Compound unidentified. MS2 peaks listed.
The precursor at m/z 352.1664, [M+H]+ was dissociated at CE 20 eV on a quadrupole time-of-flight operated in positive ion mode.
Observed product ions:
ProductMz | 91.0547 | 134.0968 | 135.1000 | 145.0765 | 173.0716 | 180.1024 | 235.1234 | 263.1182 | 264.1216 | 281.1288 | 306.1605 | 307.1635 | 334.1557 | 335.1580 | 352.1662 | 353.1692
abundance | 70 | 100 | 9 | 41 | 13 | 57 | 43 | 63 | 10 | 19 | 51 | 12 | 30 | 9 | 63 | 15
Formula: C20H21N3O3
Smiles: c12ccccc1n(C)nc2CC(=O)N(Cc1ccccc1)C(C)C(=O)O
